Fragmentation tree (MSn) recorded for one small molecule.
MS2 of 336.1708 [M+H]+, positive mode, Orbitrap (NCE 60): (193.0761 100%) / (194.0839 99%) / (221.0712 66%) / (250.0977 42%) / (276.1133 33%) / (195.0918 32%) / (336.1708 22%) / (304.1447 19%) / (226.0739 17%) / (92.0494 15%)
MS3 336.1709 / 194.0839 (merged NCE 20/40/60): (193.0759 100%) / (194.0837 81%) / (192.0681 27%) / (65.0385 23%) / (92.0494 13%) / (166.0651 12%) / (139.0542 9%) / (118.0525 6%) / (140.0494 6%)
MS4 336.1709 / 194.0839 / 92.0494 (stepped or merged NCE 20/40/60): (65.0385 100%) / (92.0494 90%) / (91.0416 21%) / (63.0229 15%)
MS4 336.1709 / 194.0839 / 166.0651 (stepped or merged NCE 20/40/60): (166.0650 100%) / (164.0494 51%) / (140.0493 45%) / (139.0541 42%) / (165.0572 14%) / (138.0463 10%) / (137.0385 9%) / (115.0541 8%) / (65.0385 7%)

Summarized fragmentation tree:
C20H22N3O2+, minus C7H12NO2 gives C13H10N2+, minus C7H4N gives C6H6N+
C20H22N3O2+, minus C7H12NO2 gives C13H10N2+, minus CH2N gives C12H8N+
Formula: C20H21N3O2
Smiles: COC1CCCN(C(=O)c2ccc(-n3cnc4ccccc43)cc2)C1
